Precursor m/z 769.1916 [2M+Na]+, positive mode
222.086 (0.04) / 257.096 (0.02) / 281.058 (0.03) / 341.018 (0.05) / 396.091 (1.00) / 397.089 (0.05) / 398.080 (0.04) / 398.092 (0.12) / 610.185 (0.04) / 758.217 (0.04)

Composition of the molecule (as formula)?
C16H21ClFN3O2S
Instrument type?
Bruker timsTOF Pro 2
CE:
20/40/60 eV combined
CCS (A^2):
250.5
